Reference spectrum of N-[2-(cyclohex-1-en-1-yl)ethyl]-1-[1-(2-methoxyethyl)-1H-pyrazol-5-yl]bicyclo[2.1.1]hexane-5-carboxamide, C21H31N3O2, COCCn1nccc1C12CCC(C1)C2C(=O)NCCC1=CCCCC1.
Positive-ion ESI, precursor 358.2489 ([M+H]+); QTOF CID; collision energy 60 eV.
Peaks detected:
strong (>30%): 77.0387 79.0546 81.0450 107.0604 117.0575 119.0610 130.0666 131.0665 132.0683 133.0768 145.0778 157.0765 158.0837 159.0922 171.0924 201.1028
